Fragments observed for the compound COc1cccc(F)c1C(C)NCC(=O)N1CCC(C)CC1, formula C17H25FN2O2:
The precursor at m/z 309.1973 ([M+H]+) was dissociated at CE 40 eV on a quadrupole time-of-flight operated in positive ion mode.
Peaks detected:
# over 30%
103.0546 [C8H7+],153.0716 [C9H10FO+]
# 5 to 30%
77.0394,100.1124 [C6H14N+],123.0611 [C8H8F+],133.0651 [C9H9O+],138.0480 [C8H7FO+],157.1341 [C8H17N2O+]
CCS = 175.6
